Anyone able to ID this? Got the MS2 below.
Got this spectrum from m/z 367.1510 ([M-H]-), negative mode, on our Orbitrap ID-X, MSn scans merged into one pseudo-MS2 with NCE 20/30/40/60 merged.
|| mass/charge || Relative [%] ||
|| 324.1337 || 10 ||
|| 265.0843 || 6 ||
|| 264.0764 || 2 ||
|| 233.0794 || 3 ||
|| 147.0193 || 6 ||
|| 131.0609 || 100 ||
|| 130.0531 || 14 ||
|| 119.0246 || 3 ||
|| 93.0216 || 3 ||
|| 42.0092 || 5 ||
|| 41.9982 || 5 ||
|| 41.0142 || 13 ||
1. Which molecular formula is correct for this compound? C18H20N6O3
2. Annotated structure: n1ccc(C(=O)NCc2nnnn2-c2ccc(C)cc2)cc1OCCOC
